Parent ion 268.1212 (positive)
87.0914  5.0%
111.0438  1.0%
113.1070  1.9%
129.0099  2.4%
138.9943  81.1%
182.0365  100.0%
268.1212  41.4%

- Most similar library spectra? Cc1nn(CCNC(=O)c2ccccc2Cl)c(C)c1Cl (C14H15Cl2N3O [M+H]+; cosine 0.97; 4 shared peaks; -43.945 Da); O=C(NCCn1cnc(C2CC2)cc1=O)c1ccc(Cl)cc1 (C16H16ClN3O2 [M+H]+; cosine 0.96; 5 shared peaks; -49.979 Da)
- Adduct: [M+H]+
- Candidate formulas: C13H18ClN3O (+0.3 ppm), C10H21NO5S (-0.5 ppm), C9H19FN3O3P (-3.3 ppm), C10H19ClFN3O2 (-4.0 ppm), C11H22FNOS2 (+4.6 ppm); 8 CHNOPSFCl formulas within 5 ppm
- Formula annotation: C13H18ClN3O
- Propose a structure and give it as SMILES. O=C(NCCN1CCNCC1)c1ccccc1Cl
- Instrument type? Orbitrap ID-X
- Collision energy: merged NCE 20/30/60
